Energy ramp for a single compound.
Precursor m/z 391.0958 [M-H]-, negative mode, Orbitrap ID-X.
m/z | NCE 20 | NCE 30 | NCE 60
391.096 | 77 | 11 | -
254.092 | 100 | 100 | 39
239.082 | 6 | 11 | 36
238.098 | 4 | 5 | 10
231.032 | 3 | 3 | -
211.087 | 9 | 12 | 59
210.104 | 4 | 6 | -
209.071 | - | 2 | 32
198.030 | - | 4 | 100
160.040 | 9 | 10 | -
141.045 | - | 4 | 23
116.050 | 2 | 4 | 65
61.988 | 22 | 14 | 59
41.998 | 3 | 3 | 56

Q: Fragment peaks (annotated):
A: 211.087 C13H11N2O-, 198.030 C10H4N3O2-, 141.045 C9H5N2-, 116.050 C8H6N-, 41.998 CNO-
Q: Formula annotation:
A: C21H17ClN4O2
Q: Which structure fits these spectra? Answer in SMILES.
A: O=C(c1cccc2[nH]ccc12)N1CCCC1c1nc(-c2cccc(Cl)c2)no1
Q: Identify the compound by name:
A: 4-{2-[3-(3-CHLOROPHENYL)-1,2,4-OXADIAZOL-5-YL]PYRROLIDINE-1-CARBONYL}-1H-INDOLE
